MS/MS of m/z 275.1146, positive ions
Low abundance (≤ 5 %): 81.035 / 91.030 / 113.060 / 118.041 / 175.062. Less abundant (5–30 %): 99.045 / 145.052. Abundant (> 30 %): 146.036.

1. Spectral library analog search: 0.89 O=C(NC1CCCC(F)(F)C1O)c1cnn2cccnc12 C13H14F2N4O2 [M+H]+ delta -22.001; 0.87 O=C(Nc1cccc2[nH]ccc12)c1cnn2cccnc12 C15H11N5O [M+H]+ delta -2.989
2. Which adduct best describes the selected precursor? [M+H]+
3. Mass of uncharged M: 274.1066
4. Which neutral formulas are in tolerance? C13H14N4O3 (+2.7 ppm), C10H18ClF3N2O (+4.9 ppm), C11H11FN8 (-6.4 ppm), C13H14F4N2 (-7.3 ppm), C10H18N4O3S (-9.6 ppm); 26 CHNOPSFCl formulas within 10 ppm
5. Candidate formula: C13H14N4O3
6. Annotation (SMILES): COC(=O)C1(CNC(=O)c2cc3ncccn3n2)CC1
7. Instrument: Bruker timsTOF Pro 2
8. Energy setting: 40 eV
9. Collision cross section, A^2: 161.3
